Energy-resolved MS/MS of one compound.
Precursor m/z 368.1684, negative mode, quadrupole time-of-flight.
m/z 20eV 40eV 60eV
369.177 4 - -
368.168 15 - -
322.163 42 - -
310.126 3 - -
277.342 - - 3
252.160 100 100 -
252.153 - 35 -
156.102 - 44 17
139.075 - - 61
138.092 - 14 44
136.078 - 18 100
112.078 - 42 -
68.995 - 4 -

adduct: [M+HCOO]-
fragments: 322.163 C15H23F3NO3-; 252.160 C14H22NO3-; 156.102 C8H14NO2-; 139.075 C8H11O2-; 138.092 C8H12NO-; 112.078 C6H10NO-
formula: C15H24F3NO3
smiles: O=C(CC1CCCCC1O)N1CCCC(O)(C(F)(F)F)CC1
name: 1-[4-hydroxy-4-(trifluoromethyl)azepan-1-yl]-2-[(1R,2S)-2-hydroxycyclohexyl]ethan-1-one
